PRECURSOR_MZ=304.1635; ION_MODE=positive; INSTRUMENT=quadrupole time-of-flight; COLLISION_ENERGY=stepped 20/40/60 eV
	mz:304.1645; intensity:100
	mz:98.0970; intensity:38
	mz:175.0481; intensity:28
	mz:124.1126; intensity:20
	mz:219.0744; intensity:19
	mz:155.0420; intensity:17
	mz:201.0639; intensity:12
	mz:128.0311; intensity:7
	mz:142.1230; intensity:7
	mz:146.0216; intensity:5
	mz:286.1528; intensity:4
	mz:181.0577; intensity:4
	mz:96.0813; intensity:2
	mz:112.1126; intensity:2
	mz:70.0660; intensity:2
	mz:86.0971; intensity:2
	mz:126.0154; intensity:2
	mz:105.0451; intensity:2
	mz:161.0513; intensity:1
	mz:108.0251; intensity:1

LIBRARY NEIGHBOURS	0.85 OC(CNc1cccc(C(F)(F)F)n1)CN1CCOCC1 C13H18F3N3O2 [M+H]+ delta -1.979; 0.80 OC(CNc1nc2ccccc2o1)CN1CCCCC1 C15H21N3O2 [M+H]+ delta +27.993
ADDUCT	[M+H]+
FORMULA	C14H20F3N3O
FRAGMENTS	175.0481 C7H6F3N2+; 124.1126 C8H14N+; 98.0970 C6H12N+
SMILES	OC(CNc1cccc(C(F)(F)F)n1)CN1CCCCC1
